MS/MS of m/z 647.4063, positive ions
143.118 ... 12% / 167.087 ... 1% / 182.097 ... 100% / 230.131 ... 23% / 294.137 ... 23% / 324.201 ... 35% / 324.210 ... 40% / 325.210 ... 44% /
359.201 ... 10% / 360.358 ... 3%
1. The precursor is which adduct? [2M+H]+
2. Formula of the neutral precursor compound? C20H25N3O
3. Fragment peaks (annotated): 182.097 C13H12N+; 143.118 C7H15N2O+
4. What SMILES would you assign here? CC(NCC(=O)NC1CCCC1)c1ccc(-c2cccnc2)cc1
5. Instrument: Bruker timsTOF Pro 2
6. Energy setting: stepped 20/40/60 eV
7. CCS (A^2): 248.1
